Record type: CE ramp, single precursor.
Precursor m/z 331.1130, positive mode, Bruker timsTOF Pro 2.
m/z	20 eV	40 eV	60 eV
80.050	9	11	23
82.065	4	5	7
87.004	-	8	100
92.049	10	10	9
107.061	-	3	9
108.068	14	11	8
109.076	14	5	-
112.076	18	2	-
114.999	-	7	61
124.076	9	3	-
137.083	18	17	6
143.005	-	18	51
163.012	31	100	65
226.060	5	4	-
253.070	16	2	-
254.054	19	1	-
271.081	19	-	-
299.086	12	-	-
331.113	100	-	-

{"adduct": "[M+H]+", "formula": "C12H13F3N6O2", "smiles": "C(F)(F)(F)c1cc(C(=O)N2CC(OC)C(c3c[nH]nn3)C2)[nH]n1"}
